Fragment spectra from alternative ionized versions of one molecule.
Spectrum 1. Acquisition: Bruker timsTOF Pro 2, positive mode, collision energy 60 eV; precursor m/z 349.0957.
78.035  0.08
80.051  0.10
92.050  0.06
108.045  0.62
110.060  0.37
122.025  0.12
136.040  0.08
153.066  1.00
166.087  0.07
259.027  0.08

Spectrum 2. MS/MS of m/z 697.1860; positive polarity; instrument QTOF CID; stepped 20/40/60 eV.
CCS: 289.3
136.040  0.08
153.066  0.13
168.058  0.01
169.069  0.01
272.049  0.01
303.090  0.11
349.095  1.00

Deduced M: 348.0884 from 349.0957 as [M+H]+; 348.0894 from 697.1860 as [2M+H]+.
Formula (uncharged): C17H17ClN2O4
MS2 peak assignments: from the [M+H]+ precursor, 153.066 C7H9N2O2+; 122.025 C6H4NO2+; 110.060 C6H8NO+; 108.045 C6H6NO+; 80.051 C5H6N+
Structure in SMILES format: CCC(NC(=O)c1ccc(=O)n(C)c1)(C(=O)O)c1ccc(Cl)cc1
